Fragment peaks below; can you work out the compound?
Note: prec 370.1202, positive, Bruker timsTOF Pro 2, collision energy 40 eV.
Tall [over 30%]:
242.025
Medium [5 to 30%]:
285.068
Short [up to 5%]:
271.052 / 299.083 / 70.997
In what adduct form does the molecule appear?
[M+H]+
Formula:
C17H18F3N3OS
What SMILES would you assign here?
CC1C(=O)NCCCN1Cc1csc(-c2ccc(C(F)(F)F)cc2)n1
